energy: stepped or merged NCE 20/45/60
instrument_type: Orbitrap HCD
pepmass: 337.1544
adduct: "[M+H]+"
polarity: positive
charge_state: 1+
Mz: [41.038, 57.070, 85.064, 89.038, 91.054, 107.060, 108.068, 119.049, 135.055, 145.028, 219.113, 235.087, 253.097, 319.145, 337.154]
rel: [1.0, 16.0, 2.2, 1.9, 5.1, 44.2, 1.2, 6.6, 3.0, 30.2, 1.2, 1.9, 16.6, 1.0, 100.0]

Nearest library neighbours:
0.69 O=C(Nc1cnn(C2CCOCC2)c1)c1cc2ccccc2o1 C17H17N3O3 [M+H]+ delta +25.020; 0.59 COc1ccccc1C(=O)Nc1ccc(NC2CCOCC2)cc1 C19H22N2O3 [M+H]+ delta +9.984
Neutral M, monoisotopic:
336.1474
Which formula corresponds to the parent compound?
C20H20N2O3
Can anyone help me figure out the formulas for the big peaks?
253.097 C15H13N2O2+; 145.028 C9H5O2+; 119.049 C8H7O+; 107.060 C6H7N2+; 57.070 C4H9+
Chemical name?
N-{4-[(3-methylbutanoyl)amino]phenyl}-1-benzofuran-2-carboxamide
Structure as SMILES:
CC(C)CC(=O)Nc1ccc(NC(=O)c2cc3ccccc3o2)cc1
